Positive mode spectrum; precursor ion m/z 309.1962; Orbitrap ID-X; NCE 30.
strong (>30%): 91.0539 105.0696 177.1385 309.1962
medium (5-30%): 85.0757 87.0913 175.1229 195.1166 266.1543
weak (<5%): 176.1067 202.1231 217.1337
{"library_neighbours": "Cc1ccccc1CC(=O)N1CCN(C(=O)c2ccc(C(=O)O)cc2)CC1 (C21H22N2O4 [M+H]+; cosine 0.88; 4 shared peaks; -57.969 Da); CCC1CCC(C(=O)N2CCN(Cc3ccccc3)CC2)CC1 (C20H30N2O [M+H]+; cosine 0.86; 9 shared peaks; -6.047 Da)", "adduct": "[M+H]+", "formula": "C20H24N2O", "fragments": "266.1543 C18H20NO+; 202.1231 C13H16NO+; 177.1385 C11H17N2+; 175.1229 C11H15N2+; 105.0696 C8H9+; 91.0539 C7H7+; 87.0913 C4H11N2+; 85.0757 C4H9N2+", "smiles": "c1cccc(C(C)C(=O)N2CCN(Cc3ccccc3)CC2)c1"}
